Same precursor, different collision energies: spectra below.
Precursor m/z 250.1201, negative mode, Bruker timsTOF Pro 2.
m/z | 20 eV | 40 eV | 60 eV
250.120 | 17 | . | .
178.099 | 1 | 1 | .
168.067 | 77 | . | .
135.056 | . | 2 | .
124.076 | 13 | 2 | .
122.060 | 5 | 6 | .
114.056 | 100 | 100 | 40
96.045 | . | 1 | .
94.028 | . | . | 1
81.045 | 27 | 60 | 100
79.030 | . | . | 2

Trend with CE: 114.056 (C5H8NO2-) dominant early, 81.045 (C4H5N2-) dominant late.
ADDUCT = [M-H]-
FRAGMENTS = 168.067 C8H10NO3-; 124.076 C7H10NO-; 114.056 C5H8NO2-; 81.045 C4H5N2-
FORMULA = C12H17N3O3
SMILES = Cc1cnn(CCC(=O)N2CCCC2C(=O)O)c1
NAME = 1-[3-(4-methyl-1H-pyrazol-1-yl)propanoyl]pyrrolidine-2-carboxylic acid
